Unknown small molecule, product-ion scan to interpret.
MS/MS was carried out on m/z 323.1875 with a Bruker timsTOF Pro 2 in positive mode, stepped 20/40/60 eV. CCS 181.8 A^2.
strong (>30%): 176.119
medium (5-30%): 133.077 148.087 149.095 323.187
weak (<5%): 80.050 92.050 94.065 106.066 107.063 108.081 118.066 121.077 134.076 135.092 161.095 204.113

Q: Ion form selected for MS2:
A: [M+H]+
Q: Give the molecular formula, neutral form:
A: C19H22N4O
Q: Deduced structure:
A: N1(C(C)C(=O)N2CCc3ccccc32)CCc2cnc(C)nc2C1
